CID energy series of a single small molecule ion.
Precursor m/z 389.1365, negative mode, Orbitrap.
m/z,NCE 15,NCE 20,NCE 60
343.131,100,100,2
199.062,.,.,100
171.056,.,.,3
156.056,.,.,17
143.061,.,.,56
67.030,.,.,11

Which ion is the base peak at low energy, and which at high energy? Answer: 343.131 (C19H15N6O-) and 199.062 (C10H7N4O-), respectively.
Which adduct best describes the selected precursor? [M+HCOO]-
What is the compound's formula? C19H16N6O
SMILES: c1(NC(=O)c2ccc(-n3ccnc3)cc2)cccc(-c2n[nH]c(C)n2)c1
